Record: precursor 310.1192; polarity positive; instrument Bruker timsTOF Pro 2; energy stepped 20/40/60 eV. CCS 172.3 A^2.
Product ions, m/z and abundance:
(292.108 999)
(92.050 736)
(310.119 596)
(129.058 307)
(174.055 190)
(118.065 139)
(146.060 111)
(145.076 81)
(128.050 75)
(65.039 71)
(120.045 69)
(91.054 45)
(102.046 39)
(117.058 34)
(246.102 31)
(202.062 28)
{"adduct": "[M+H]+", "formula": "C17H15N3O3", "smiles": "C(=O)(Nc1ccc2c(ccn2CC(=O)O)c1)c1cccc(C)n1"}
